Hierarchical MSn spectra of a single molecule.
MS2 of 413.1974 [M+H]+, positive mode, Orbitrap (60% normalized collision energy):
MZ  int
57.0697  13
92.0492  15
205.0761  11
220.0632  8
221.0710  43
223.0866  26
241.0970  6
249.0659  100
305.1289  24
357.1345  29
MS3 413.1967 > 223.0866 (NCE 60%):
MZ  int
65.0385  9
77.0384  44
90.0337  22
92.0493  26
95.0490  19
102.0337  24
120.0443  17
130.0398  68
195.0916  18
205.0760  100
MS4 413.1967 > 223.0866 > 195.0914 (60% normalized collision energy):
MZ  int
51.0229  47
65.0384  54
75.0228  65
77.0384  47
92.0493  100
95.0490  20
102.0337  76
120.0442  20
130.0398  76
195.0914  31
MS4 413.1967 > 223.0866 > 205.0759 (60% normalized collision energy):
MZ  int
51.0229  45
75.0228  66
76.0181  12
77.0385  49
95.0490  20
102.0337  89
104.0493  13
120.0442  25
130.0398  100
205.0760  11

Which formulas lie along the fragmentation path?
C25H25N4O2+ -(C11H14N2O)-> C14H11N2O+ -(CO)-> C13H11N2+
C25H25N4O2+ -(C11H14N2O)-> C14H11N2O+ -(H2O)-> C14H9N2+
Q: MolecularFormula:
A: C25H24N4O2
Q: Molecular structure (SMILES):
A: CC(C)Cn1c(=O)c(-c2ccc(C(=O)NCc3ccncc3)cc2)nc2ccccc21
Q: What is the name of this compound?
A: 4-[4-(2-METHYLPROPYL)-3-OXO-3,4-DIHYDROQUINOXALIN-2-YL]-N-[(PYRIDIN-4-YL)METHYL]BENZAMIDE
